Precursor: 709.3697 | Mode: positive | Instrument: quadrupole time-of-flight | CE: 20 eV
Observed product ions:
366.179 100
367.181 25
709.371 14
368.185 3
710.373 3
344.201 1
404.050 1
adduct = [2M+Na]+
formula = C19H25N3O3
